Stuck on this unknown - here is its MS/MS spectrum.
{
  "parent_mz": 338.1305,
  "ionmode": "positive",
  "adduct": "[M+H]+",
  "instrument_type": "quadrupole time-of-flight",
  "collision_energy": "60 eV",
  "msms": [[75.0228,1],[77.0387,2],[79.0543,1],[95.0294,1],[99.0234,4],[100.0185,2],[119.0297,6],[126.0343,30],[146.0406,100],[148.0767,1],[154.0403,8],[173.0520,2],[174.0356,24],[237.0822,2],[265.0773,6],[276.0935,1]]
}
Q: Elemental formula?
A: C19H16FN3O2
Q: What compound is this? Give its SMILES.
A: CC(=O)N(C)c1ccc(NC(=O)c2cc(F)cc3cccnc23)cc1
